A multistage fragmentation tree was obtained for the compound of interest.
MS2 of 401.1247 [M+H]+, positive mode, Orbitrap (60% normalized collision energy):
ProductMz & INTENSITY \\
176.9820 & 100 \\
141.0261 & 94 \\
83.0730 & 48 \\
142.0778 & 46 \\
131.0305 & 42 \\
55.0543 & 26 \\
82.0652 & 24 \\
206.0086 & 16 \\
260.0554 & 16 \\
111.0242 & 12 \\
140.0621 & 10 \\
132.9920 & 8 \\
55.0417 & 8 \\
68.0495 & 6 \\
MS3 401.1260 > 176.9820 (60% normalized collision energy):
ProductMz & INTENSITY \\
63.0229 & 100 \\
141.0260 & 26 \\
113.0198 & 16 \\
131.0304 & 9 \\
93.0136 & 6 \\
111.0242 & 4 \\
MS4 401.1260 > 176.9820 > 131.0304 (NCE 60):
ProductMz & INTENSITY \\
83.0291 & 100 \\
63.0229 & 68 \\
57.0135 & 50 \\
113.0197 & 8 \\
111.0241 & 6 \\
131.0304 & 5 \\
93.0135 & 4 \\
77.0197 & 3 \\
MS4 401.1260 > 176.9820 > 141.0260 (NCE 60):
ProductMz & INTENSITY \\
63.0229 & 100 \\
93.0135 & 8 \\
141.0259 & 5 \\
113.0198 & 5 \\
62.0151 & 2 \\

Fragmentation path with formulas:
C17H20F3N4O2S+ -(C11H17FN4)-> C6H3F2O2S+
FORMULA	C17H19F3N4O2S
SMILES	Fc1cc(F)cc(S(=O)(=O)N2CCCC(N(C)c3ncnc(C)c3F)C2)c1
